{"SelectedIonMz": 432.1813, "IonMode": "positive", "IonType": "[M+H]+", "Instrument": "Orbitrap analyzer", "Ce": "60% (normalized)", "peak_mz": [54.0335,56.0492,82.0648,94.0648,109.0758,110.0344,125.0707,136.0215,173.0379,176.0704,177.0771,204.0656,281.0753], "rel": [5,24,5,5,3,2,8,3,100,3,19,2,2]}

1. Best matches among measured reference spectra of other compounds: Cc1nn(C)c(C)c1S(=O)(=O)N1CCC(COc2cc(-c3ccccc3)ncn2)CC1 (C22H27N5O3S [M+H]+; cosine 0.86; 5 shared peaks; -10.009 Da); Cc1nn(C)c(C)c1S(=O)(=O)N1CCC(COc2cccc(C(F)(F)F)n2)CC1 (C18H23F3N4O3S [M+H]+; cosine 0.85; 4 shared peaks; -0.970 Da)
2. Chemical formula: C19H25N7O3S
3. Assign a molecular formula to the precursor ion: C19H26N7O3S+
4. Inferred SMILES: C1CC(COc2ccc3nnc(C4CC4)n3n2)CN1S(=O)(=O)c1c(C)nn(C)c1C
